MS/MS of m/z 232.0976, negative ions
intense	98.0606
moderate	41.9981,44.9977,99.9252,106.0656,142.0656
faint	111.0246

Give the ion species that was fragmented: [M-H]-
What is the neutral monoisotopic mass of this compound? 233.1052
Formula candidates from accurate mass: C11H17F2NS (-0.4 ppm), C13H15NO3 (-1.4 ppm), C8H16ClN5O (+2.3 ppm), C6H15N7OS (-4.3 ppm); 6 CHNOPSFCl formulas within 5 ppm
Proposed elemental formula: C13H15NO3
MS2 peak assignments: 142.0656 C10H8N-, 106.0656 C7H8N-, 98.0606 C5H8NO-, 44.9977 CHO2-, 41.9981 CNO-
Which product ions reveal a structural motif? 41.9981 = cyanate
functional_groups: carboxylic acid, amide, benzene ring
Please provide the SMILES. Cc1ccc(C(=O)O)cc1NC(=O)C1CCC1
Instrument: Orbitrap ID-X
CE: 60% (normalized)
